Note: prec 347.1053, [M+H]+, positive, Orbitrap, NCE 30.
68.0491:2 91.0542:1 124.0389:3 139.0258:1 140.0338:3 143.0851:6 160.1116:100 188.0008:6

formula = C17H18N2O4S
groups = carboxylic acid; sulfonamide; benzene ring; pyridine; pyrrolidine
smiles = O=C(O)c1cncc(S(=O)(=O)N2CCC(Cc3ccccc3)C2)c1
